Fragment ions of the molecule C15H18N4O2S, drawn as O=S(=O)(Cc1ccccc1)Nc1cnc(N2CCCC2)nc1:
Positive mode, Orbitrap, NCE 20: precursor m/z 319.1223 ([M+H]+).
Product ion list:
164.1056 (34), 211.0649 (3), 255.1605 (8), 319.1223 (100)
